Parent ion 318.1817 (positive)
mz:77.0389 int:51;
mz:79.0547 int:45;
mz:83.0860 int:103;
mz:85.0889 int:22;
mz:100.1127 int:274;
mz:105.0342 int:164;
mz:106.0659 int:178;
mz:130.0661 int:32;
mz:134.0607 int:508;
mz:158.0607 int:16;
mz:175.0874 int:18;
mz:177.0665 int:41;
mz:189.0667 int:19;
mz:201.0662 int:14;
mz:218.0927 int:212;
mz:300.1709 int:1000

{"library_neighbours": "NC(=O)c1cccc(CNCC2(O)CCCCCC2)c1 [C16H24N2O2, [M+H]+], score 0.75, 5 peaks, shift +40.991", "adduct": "[M+H]+", "candidate_formulas": "C9H25ClFN7O2 (+0.6 ppm), C17H23N3O3 (+1.5 ppm), C15H28NO4P (-3.7 ppm), C17H23F4N (-7.1 ppm), C17H26ClF2N (+7.1 ppm); 23 CHNOPSFCl formulas within 10 ppm", "formula": "C17H23N3O3", "fragments": "300.1709 C17H22N3O2+; 218.0927 C11H12N3O2+; 106.0659 C7H8N+; 100.1127 C6H14N+; 83.0860 C6H11+", "neutral_losses": "H2O (water) to 300.1709", "diagnostic_ions": "77.0389 = phenyl", "smiles": "Cc1noc(-c2ccccc2)c1NC(=O)NC(C)(C)C(C)(C)O", "instrument": "Bruker timsTOF Pro 2", "collision_energy": "20/40/60 eV combined", "ccs": "171.5"}
